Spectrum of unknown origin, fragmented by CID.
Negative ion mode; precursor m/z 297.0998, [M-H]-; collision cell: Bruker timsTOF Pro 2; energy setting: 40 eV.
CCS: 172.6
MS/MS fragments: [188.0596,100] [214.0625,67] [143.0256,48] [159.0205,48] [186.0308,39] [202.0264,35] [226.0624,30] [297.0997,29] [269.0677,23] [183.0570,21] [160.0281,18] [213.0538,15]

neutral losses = C2H4 (ethylene) to 269.0677
formula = C15H14N4O3
name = 7-(3-cyclopropyl-1,2,4-oxadiazol-5-yl)-3-ethyl-1,2,3,4-tetrahydroquinazoline-2,4-dione
smiles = CCn1c(=O)[nH]c2cc(-c3nc(C4CC4)no3)ccc2c1=O
